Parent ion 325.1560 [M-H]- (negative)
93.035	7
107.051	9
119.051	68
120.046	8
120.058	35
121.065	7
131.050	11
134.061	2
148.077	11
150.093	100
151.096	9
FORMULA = C19H22N2O3
PRECURSOR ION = C19H21N2O3-
FRAGMENTS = 150.093 C9H12NO-, 148.077 C9H10NO-, 131.050 C9H7O-, 120.058 C8H8O-, 119.051 C8H7O-
RDBE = 10
SMILES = Cc1ccc2c(c1)C(NC(=O)N(C)C(C)c1cccc(O)c1)CO2
INSTRUMENT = Bruker timsTOF Pro 2
COLLISION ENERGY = 40 eV
CCS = 176.9
